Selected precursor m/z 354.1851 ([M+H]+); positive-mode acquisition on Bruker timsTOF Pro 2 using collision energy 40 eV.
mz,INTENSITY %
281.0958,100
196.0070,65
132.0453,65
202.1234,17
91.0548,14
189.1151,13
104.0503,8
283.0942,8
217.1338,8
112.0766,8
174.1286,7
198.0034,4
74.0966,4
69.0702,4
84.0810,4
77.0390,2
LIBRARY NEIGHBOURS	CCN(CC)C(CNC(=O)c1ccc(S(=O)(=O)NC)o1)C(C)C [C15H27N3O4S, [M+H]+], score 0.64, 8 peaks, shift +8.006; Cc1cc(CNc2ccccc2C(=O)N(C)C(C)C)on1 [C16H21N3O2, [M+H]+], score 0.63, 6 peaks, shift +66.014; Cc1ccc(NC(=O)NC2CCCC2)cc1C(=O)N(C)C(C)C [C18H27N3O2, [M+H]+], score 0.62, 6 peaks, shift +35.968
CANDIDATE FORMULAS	C17H27N3O3S (+1.4 ppm), C12H22F3N7O2 (-2.5 ppm), C14H25F6NO2 (-3.2 ppm), C10H24FN9O2S (+5.8 ppm); 42 CHNOPSFCl formulas within 10 ppm
FORMULA	C17H27N3O3S
FRAGMENTS	281.0958 C13H17N2O3S+; 196.0070 C8H6NO3S+; 132.0453 C8H6NO+
DIAGNOSTIC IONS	91.0548 = benzyl/tropylium
SMILES	CCN(CC)S(=O)(=O)NCc1ccc(C(=O)N2CCCCC2)cc1
